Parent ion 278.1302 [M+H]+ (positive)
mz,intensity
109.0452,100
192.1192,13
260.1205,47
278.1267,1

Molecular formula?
C14H16FN3O2
Peak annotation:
260.1205 C14H15FN3O+, 109.0452 C7H6F+
What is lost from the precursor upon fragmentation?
H2O (water) to 260.1205
Diagnostic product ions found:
109.0452 = fluorobenzyl
Sum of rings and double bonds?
8
Which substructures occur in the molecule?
carboxylic acid; benzene ring; aryl fluoride
Write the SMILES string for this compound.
CC(C)(C)c1c(C(=O)O)nnn1Cc1ccccc1F
Instrument:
Bruker timsTOF Pro 2
CE:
20 eV
CCS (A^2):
159.8
